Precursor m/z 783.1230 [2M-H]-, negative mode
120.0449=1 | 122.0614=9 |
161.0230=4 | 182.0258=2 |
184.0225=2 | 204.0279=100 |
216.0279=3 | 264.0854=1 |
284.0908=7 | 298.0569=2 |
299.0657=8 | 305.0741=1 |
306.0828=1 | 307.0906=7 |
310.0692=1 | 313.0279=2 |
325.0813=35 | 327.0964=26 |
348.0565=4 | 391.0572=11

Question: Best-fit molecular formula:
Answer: C15H15F3N2O5S
Question: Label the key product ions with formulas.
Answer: 216.0279 C9H5F3NO2-, 204.0279 C8H5F3NO2-, 122.0614 C7H8NO-
Question: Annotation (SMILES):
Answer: NC(=O)C1CCS(=O)(=O)C12CN(C(=O)c1ccc(C(F)(F)F)c(O)c1)C2
Question: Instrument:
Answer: Bruker timsTOF Pro 2
Question: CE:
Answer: 60 eV
Question: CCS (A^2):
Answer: 243.5
